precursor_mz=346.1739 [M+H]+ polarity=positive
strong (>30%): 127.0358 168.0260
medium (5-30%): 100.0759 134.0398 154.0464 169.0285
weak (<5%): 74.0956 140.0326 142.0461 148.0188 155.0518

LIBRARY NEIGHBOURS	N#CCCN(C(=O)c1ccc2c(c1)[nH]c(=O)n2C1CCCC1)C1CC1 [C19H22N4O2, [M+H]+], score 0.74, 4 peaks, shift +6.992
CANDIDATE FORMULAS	C16H22F3N3O2 (+0.6 ppm), C21H25ClFN (+1.9 ppm), C14H27N5OS2 (+2.7 ppm), C13H29ClFN3O2S (+3.8 ppm), C14H27F3NO3P (-4.2 ppm); 46 CHNOPSFCl formulas within 10 ppm
FORMULA	C16H22F3N3O2
FRAGMENTS	168.0260 C8H4F2NO+; 154.0464 C8H6F2N+; 142.0461 C7H6F2N+; 127.0358 C7H5F2+; 100.0759 C5H10NO+
SMILES	CCN(CC(=O)Nc1ccccc1C(F)(F)F)C(=O)N(C)C(C)C
INSTRUMENT	Bruker timsTOF Pro 2
COLLISION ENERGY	60 eV
CCS	176.2
